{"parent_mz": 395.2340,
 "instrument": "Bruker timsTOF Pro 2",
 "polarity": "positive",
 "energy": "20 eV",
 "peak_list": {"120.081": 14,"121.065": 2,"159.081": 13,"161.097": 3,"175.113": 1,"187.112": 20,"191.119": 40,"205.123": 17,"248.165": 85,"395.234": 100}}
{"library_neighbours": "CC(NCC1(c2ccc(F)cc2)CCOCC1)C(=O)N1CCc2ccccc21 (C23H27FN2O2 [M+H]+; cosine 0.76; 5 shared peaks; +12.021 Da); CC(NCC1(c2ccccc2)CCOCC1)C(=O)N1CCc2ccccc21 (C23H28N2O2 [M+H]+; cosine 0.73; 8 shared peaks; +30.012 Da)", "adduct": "[M+H]+", "candidate_formulas": "C24H30N2O3 (+2.7 ppm), C19H31ClN6O (+4.9 ppm), C19H36F2N2S2 (-5.3 ppm), C14H31ClF4N6 (+8.2 ppm); 53 CHNOPSFCl formulas within 10 ppm", "formula": "C24H30N2O3", "precursor_ion": "C24H31N2O3+", "fragments": "248.165 C15H22NO2+; 205.123 C13H17O2+; 191.119 C11H15N2O+; 187.112 C13H15O+; 120.081 C8H10N+", "smiles": "COc1ccc(C2(CNC(C)C(=O)N3CCc4ccccc43)CCOCC2)cc1"}
